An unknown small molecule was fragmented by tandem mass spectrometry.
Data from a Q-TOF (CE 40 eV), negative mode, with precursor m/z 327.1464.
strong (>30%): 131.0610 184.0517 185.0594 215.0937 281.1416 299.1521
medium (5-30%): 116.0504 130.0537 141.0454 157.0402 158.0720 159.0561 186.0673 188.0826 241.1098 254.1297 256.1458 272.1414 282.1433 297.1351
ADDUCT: [M-H]-
NEUTRAL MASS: 328.1535
PRECURSOR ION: C17H19N4O3-
FRAGMENTS: 299.1521 C16H19N4O2-, 281.1416 C16H17N4O-, 215.0937 C11H11N4O-, 184.0517 C10H6N3O-, 131.0610 C8H7N2-
NEUTRAL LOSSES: CO (carbon monoxide) to 299.1521
FORMULA: C17H20N4O3
RDBE: 10
GROUPS: amide, lactam, alcohol, benzene ring, pyrazole
SMILES: O=C(CN1CCCCC(O)C1=O)Nc1cnn(-c2ccccc2)c1
NAME: 2-(3-hydroxy-2-oxoazepan-1-yl)-N-(1-phenyl-1H-pyrazol-4-yl)acetamide
